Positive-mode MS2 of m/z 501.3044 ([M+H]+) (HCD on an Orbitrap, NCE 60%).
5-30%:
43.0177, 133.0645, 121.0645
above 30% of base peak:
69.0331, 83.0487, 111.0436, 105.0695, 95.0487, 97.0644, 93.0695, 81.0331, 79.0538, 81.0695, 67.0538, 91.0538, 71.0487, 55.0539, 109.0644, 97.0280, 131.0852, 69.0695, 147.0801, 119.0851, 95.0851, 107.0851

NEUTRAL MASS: 500.2985
PRECURSOR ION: C26H45O9+
FRAGMENTS: 111.0436 C6H7O2+; 83.0487 C5H7O+; 69.0331 C4H5O+
FORMULA: C26H44O9
RDBE: 5
CLASS: Fatty Acyls / Fatty acids and conjugates
NP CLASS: Polyketides / Linear polyketides
GROUPS: carboxylic acid, ester, alcohol, epoxide, long alkyl chain
SMILES: C(CCCCCOC(=O)C=C(C)CC1OCC(CC2OC2C(C)C(C)O)C(O)C1O)CCC(=O)O
NAME: Mupirocin
MAIN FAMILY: Pseudomonadaceae
